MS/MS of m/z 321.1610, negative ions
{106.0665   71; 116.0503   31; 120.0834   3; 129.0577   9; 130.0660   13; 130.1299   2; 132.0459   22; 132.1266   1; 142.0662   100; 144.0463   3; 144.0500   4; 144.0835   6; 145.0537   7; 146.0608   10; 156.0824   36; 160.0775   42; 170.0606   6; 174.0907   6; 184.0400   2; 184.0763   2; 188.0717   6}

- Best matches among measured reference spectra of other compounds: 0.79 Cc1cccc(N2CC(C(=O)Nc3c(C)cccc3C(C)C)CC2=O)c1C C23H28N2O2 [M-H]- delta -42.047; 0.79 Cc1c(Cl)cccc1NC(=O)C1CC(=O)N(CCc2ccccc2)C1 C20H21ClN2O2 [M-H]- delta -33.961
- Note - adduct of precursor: [M-H]-
- Elemental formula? C20H22N2O2
- Assign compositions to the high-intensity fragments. 160.0775 C10H10NO-, 156.0824 C11H10N-, 146.0608 C9H8NO-, 142.0662 C10H8N-, 132.0459 C8H6NO-, 130.0660 C9H8N-, 116.0503 C8H6N-, 106.0665 C7H8N-
- SMILES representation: Cc1ccccc1NC(=O)C1CC(=O)N(c2cccc(C)c2C)C1
- MS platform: Bruker timsTOF Pro 2
- Energy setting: 60 eV
- CCS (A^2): 197.3
